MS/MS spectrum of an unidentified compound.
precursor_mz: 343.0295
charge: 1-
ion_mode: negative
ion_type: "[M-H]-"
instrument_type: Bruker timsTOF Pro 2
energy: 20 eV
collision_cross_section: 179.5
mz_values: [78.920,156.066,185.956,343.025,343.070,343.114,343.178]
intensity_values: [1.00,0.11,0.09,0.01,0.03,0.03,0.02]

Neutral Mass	344.0372
Precursor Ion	C13H16BrN2O4-
Formula	C13H17BrN2O4
Rdbe	6
Smiles	CC1OCCC1(O)CNC(=O)Cn1cc(Br)ccc1=O
Name	2-(5-bromo-2-oxo-1,2-dihydropyridin-1-yl)-N-[(3-hydroxy-2-methyloxolan-3-yl)methyl]acetamide
